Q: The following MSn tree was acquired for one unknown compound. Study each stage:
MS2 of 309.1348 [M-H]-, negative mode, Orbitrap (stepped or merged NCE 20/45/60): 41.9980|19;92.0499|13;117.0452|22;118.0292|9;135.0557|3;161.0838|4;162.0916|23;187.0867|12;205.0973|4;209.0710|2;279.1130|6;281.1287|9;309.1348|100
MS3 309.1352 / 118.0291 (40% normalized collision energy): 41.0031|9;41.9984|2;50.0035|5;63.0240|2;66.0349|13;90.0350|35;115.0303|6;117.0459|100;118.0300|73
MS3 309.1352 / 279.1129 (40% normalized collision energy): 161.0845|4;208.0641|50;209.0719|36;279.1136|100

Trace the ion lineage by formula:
C17H17N4O2-, minus C10H13N3O gives C7H4NO-
C17H17N4O2-, minus H2N2 gives C17H15N2O2-
Q: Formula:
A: C17H18N4O2
Q: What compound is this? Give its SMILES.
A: c1cc(C(=O)NN=Cc2cccnc2)ccc1NC(=O)CCC
